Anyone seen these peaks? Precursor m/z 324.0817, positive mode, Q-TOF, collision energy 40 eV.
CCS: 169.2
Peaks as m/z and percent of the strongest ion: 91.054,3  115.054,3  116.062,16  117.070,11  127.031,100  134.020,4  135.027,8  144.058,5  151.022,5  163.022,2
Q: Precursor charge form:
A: [M+H]+
Q: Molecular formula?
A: C14H14FN3O3S
Q: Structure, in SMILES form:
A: Cc1[nH]nc(C(=O)NC2CCS(=O)(=O)c3ccccc32)c1F
